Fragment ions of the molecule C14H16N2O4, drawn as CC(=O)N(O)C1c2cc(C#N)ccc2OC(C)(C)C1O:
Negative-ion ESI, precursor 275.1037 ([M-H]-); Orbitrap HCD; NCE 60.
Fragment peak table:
59.0134 (100, C2H3O2-), 118.0293 (6, C7H4NO-)
